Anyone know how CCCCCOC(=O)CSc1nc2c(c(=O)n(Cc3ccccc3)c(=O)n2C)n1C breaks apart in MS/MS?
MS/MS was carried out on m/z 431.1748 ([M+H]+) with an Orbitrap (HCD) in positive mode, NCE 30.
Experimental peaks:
m/e: 71.0854; 91.0542; 283.0500; 301.0756; 302.0836; 315.0914; 343.0862; 361.0966; 431.1752
height: 3; 13; 11; 73; 14; 8; 26; 100; 13
